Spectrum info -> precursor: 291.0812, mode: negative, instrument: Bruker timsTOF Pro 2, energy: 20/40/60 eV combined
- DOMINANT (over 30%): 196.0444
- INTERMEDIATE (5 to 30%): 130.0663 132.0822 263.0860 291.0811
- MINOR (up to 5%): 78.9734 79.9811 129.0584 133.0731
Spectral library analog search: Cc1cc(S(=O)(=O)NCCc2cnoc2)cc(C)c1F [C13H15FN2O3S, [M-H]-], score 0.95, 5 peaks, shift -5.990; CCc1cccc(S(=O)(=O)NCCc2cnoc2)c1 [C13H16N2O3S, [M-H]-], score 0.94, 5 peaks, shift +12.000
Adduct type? [M-H]-
Deduce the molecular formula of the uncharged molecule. C14H16N2O3S
Peak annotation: 263.0860 C13H15N2O2S-; 196.0444 C9H10NO2S-; 79.9811 H2NO2S-
Key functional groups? sulfonamide, benzene ring
Structure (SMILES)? O=S(=O)(NCCc1cnoc1)c1ccc2c(c1)CCC2
Name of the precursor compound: N-[2-(1,2-oxazol-4-yl)ethyl]-2,3-dihydro-1H-indene-5-sulfonamide
